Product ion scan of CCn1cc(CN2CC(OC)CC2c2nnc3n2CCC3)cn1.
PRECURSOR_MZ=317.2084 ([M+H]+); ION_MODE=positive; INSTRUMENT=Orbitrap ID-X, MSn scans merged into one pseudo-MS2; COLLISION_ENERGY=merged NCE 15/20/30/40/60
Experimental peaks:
```
54.0338 → 14 "C3H4N+"
81.0446 → 68 "C4H5N2+"
109.0759 → 100 "C6H9N2+"
110.0712 → 3 "C5H8N3+"
208.1444 → 44 "C11H18N3O+"
218.1401 → 6
317.2086 → 6 "C16H25N6O+"
```
